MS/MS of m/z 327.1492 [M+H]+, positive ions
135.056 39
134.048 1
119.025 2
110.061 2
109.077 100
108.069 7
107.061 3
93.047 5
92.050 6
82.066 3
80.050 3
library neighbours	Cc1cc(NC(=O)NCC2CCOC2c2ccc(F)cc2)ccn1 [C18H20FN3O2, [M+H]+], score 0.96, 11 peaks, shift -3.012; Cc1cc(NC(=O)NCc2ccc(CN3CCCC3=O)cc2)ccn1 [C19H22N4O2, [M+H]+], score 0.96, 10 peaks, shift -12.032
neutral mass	326.1413
candidate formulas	C14H22N4O3S (+2.0 ppm), C12H27N2O4PS (-3.0 ppm), C11H21ClF2N6O (-4.4 ppm), C12H19FN8S (-5.6 ppm), C17H24FO3P (-8.5 ppm); 43 CHNOPSFCl formulas within 10 ppm
formula	C14H22N4O3S
precursor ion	C14H23N4O3S+
fragments	135.056 C7H7N2O+, 109.077 C6H9N2+, 108.069 C6H8N2+, 92.050 C6H6N+
smiles	Cc1cnccc1NC(=O)NCC1CCN(S(C)(=O)=O)CC1
instrument	Bruker timsTOF Pro 2
collision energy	60 eV
ccs	172.9
